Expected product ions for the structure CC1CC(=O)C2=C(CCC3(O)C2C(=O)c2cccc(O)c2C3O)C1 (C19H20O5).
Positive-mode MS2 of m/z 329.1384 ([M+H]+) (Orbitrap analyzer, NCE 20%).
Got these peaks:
+++ (above 30% of base peak): 311.1281 [C19H19O4+] | ++ (5-30%): 293.1176 [C19H17O3+] | + (below 5%): 267.1379 [C18H19O2+]	329.1389 [C19H21O5+]
